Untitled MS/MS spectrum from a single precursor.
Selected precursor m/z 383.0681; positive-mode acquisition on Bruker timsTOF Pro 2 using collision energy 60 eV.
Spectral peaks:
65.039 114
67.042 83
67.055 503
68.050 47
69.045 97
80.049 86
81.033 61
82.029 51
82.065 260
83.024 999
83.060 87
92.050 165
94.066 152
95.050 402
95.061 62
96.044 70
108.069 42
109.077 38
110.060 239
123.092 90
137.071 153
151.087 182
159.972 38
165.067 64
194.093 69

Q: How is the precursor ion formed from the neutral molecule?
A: [M+H]+
Q: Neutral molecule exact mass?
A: 382.0599
Q: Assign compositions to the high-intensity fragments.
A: 95.050 C6H7O+, 83.024 C3H3N2O+, 67.055 C5H7+
Q: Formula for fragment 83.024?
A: C3H3N2O+
Q: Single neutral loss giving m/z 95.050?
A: C10H10Cl2N4O2
Q: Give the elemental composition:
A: C16H16Cl2N4O3
Q: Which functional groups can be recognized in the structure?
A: amide, benzene ring, piperidine, aryl chloride
Q: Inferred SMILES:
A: Cc1noc(C2CCCN(C(=O)C(=O)Nc3cccc(Cl)c3Cl)C2)n1
